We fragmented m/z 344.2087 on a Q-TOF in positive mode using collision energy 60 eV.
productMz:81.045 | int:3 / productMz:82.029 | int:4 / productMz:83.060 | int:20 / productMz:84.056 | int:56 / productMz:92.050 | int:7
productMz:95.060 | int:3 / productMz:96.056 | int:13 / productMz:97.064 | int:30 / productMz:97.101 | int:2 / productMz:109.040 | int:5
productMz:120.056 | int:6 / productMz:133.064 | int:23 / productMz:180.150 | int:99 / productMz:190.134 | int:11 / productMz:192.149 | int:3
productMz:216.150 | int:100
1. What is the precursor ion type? [M+H]+
2. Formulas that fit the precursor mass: C9H27FN9O2P (+1.4 ppm), C18H25N5O2 (+1.7 ppm), C13H26ClN9 (+4.2 ppm), C10H30ClN9S (-5.6 ppm), C13H31FN3O4P (-6.4 ppm); 29 CHNOPSFCl formulas within 10 ppm
3. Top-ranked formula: C18H25N5O2
4. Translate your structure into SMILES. O=C(CCc1nc(C2CC2)no1)Nc1cc(CC2CCCCC2)n[nH]1
